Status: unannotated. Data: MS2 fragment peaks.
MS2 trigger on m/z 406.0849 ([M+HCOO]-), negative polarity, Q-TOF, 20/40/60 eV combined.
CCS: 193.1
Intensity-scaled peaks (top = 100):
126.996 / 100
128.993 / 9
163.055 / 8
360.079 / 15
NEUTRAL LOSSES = CH2O2 (formic acid from the adduct) to 360.079
FORMULA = C14H20ClN3O4S
NAME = N-[2-(3-chlorophenoxy)ethyl]-4-methanesulfonylpiperazine-1-carboxamide
SMILES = CS(=O)(=O)N1CCN(C(=O)NCCOc2cccc(Cl)c2)CC1
